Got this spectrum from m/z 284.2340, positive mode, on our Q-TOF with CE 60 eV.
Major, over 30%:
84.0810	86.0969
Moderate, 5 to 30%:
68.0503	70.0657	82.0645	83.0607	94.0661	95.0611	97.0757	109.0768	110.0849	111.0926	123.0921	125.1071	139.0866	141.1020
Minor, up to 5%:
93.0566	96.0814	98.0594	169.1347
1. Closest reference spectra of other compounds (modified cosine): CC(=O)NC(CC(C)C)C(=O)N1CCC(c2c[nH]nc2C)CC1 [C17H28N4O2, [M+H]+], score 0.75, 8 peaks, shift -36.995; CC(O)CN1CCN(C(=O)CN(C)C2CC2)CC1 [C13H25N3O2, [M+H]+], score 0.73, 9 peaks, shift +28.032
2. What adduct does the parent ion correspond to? [M+H]+
3. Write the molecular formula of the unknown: C15H29N3O2
4. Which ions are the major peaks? 109.0768 C6H9N2+, 86.0969 C5H12N+, 84.0810 C5H10N+, 82.0645 C5H8N+, 68.0503 C4H6N+
5. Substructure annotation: amide; methoxy; tertiary amine; piperazine
6. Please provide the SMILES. COCCN1C(C)CN(C(=O)CN(C)C2CC2)CC1C
